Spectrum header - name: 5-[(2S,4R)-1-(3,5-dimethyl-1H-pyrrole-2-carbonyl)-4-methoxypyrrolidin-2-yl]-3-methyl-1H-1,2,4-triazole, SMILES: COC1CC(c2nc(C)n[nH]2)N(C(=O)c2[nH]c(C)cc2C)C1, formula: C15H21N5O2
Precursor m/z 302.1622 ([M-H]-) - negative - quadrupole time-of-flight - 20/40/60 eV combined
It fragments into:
107.0354/9 <C4H3N4->, 119.0608/3 <C7H7N2->, 122.0719/32 <C6H8N3->, 123.0701/3, 132.0562/6 <C7H6N3->, 137.0717/27 <C7H9N2O->, 147.0674/6 <C7H7N4->, 149.0831/32 <C7H9N4->,
164.0826/9 <C8H10N3O->, 181.1094/83 <C8H13N4O->, 270.1357/6 <C14H16N5O->, 302.1629/100 <C15H20N5O2->
CCS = 175.5
